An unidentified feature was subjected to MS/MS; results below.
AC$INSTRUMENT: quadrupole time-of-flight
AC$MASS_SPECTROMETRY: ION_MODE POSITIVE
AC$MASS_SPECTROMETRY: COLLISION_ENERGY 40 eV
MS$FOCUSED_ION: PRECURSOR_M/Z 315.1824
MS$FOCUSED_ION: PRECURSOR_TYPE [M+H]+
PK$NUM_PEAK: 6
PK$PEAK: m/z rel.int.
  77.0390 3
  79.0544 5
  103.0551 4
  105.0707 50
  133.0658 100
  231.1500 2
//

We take [M+H]+, so the intact neutral weighs 315.1824 - 1.0073 = 314.1751 Da.
27 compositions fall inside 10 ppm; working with C17H22N4O2 (+2.7 ppm; RDBE 9).
My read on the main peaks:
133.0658 C9H9O+, loss of C8H14N4O
105.0707 C8H9+, loss of C9H14N4O2
103.0551 C8H7+, loss of C9H16N4O2
77.0390 C6H5+, loss of C11H18N4O2; phenyl
Conclusion: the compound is Cc1cc(C)cc(C(=O)N2CCN(Cc3nc(C)no3)CC2)c1, formula C17H22N4O2.
